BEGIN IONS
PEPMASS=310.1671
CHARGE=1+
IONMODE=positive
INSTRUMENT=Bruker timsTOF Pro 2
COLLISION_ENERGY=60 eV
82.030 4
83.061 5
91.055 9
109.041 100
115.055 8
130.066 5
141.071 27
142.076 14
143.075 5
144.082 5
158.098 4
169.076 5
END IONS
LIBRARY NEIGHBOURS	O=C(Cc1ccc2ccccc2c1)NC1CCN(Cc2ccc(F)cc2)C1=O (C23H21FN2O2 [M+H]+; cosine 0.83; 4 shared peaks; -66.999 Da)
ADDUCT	[M+H]+
NEUTRAL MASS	309.1590
FORMULA	C17H19N5O
RDBE	11
GROUPS	amide; benzene ring; pyrazole
SMILES	Cc1cc(C)c(-c2cc(NC(=O)c3cnn(C)c3)[nH]n2)cc1C
